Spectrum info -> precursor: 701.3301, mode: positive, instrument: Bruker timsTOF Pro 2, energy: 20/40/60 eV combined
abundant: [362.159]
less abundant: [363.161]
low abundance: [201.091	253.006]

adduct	[2M+Na]+
formula	C18H21N5O2
smiles	CC1CC(NC(=O)CCc2cn[nH]c2)CN1c1nc2ccccc2o1
